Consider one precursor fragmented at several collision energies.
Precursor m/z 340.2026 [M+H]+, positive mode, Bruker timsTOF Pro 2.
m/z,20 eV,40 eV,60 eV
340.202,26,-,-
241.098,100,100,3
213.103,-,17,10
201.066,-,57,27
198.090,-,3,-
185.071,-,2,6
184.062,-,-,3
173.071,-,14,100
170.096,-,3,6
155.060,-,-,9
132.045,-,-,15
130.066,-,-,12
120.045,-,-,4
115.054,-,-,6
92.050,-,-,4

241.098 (C14H13N2O2+) is most intense at low collision energy but is overtaken by 173.071 (C10H9N2O+) at high collision energy.
1. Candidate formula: C20H25N3O2
2. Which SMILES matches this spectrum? c1cccc2c(=O)n(C3CC3)c(CCC(=O)NCC3(CC)CC3)nc12
